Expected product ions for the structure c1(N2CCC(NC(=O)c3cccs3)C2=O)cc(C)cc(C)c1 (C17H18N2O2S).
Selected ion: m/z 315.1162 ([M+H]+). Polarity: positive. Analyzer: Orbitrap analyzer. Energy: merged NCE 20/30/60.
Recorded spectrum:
{110.9897   100%; 132.0804   3%; 134.0963   4%; 145.0882   4%; 146.0600   5%; 160.1119   4%; 188.1071   59%; 269.1108   4%; 297.1057   17%; 315.1160   32%}
